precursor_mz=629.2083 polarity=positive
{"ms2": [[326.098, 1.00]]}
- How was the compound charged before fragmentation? [2M+Na]+
- Monoisotopic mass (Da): 303.1082
- what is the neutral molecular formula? C14H16F3NO3
- MS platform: Bruker timsTOF Pro 2
- Energy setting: 20 eV
- CCS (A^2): 240.9
